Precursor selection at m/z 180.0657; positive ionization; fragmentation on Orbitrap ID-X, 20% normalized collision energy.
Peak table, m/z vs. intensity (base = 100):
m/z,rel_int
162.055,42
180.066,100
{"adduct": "[M+H]+", "formula": "C9H9NO3", "fragments": "162.055 C9H8NO2+", "rdbe": "6", "class": "Pyridines and derivatives", "groups": "carboxylic acid; pyridine", "smiles": "O=C(O)c1cc2c([nH]c1=O)CCC2", "name": "2-hydroxy-6,7-dihydro-5H-cyclopenta[b]pyridine-3-carboxylic acid"}
